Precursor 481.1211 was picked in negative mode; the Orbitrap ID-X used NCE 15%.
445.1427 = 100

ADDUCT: [M+Cl]-
FORMULA: C22H24ClFN4O3
FRAGMENTS: 445.1427 C22H23ClFN4O3-
NEUTRAL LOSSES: ClH (hydrogen chloride) to 445.1427
CLASS: Benzodiazines
GROUPS: methoxy; tertiary amine; aniline nitrogen; benzene ring; morpholine; pyrimidine; aryl fluoride
SMILES: COc1cc2ncnc(Nc3ccc(F)c(Cl)c3)c2cc1OCCCN1CCOCC1
NAME: Gefitinib
